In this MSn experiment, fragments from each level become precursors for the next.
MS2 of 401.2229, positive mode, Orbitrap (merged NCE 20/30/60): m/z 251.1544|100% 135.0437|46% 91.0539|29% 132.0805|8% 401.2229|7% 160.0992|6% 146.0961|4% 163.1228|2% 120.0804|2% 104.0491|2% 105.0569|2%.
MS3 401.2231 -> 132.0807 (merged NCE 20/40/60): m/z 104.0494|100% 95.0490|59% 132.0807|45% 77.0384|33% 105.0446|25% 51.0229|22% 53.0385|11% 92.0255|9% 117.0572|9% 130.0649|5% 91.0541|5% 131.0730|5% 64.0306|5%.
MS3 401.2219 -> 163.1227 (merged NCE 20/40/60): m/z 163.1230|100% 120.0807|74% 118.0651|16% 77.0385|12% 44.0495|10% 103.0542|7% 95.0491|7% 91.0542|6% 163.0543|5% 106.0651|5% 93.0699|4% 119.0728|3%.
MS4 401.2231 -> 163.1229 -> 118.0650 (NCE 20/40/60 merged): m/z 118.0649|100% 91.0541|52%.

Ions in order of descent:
C26H29N2O2+ -(C17H19NO2)-> C9H10N+
C26H29N2O2+ -(C16H14O2)-> C10H15N2+ -(C2H7N)-> C8H8N+
Which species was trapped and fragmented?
[M+H]+
From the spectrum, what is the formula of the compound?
C26H28N2O2
What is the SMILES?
COc1ccc(C(=O)CC(c2ccccc2)N2CCN(c3ccccc3)CC2)cc1
Name:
1-(4-methoxyphenyl)-3-phenyl-3-(4-phenyl-1-piperazinyl)-1-propanone
